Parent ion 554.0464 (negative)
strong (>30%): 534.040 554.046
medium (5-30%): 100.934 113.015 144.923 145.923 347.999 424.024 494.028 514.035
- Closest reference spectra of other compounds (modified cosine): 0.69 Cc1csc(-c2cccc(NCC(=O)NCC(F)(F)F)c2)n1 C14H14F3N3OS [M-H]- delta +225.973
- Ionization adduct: [M-H]-
- Theoretical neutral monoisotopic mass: 555.0551
- Best-fit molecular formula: C22H17Cl2F6N3O3
- Chemical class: Benzene and substituted derivatives / Benzoic acids and derivatives
- Identity: Fluralaner
- SMILES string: Cc1cc(C2=NOC(c3cc(Cl)cc(Cl)c3)(C(F)(F)F)C2)ccc1C(=O)NCC(=O)NCC(F)(F)F
- Instrument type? Orbitrap ID-X
- CE: 20% (normalized)
